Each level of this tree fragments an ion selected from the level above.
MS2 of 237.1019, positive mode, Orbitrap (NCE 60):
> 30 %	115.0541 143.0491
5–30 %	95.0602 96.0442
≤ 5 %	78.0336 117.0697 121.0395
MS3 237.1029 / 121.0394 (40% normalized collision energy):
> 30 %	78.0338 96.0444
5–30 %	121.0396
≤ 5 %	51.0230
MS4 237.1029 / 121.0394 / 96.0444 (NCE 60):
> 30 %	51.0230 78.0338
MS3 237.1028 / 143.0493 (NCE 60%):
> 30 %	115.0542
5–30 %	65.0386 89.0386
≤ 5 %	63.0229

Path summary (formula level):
C15H13N2O+, minus C9H8 gives C6H5N2O+
C15H13N2O+, minus C5H6N2 gives C10H7O+
{"adduct": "[M+H]+", "formula": "C15H12N2O", "smiles": "c1ccc2c(c1)CC1(C2)C(=O)N=C2C=CC=CN21"}
